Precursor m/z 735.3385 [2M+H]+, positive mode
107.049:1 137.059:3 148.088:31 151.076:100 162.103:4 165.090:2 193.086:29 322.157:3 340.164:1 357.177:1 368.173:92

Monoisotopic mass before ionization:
367.1644
Molecular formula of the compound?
C19H21N5O3
Label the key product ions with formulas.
368.173 C19H22N5O3+, 193.086 C11H13O3+, 151.076 C9H11O2+
IHD?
12
What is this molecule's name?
3-(3,4-dimethoxyphenyl)-N-[2-methyl-5-(1H-1,2,3,4-tetrazol-1-yl)phenyl]propanamide
Structural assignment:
c1cc(C)c(NC(=O)CCc2ccc(OC)c(OC)c2)cc1-n1cnnn1
Instrument:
Bruker timsTOF Pro 2
Energy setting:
stepped 20/40/60 eV
Collision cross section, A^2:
253.8
